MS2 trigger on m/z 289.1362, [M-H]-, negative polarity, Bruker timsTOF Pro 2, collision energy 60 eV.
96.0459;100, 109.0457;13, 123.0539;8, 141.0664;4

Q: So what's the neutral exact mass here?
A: 290.1431
Q: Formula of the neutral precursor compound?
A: C16H19FN2O2
Q: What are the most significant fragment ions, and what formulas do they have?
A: 123.0539 C6H7N2O-; 109.0457 C7H6F-; 96.0459 C5H6NO-
Q: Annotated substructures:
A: amide, lactam, benzene ring, aryl fluoride
Q: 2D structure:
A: O=C1CCCC(C(=O)NC2CCCc3cc(F)ccc32)N1
